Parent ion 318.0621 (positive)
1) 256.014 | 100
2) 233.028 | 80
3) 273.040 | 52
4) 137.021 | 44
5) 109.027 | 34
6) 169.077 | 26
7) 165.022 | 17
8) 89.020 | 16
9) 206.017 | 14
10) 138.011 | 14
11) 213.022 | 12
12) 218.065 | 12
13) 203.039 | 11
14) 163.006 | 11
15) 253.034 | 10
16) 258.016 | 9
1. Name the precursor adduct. [M+H]+
2. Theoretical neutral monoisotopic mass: 317.0543
3. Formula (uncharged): C13H11ClF3N3O
4. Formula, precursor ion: C13H12ClF3N3O+
5. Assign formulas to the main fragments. 273.040 C12H9ClF3N2+; 256.014 C12H6ClF3N+; 233.028 C12H7ClFN2+
6. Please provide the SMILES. N1(c2cc(Cl)ccc2C#N)CC(C(N)=O)C(C(F)(F)F)C1
7. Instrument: Bruker timsTOF Pro 2
8. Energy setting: 40 eV
9. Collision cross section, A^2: 163.4
